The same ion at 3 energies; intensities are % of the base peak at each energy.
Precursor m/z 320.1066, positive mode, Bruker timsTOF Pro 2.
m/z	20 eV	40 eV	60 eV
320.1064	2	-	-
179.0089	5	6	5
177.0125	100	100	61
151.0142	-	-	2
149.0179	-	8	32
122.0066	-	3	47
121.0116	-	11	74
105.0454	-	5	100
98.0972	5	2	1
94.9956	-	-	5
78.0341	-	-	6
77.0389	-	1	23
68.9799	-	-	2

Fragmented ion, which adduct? [M+H]+. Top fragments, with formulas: 177.0125 C8H5N2OS+, 149.0179 C7H5N2S+, 122.0066 C6H4NS+, 77.0389 C6H5+. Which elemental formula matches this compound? C15H17N3O3S. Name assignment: 4-methyl-1-[5-(1H-pyrazol-3-yl)thiophene-2-carbonyl]piperidine-2-carboxylic acid. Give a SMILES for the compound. C(=O)(O)C1CC(C)CCN1C(=O)c1ccc(-c2cc[nH]n2)s1.
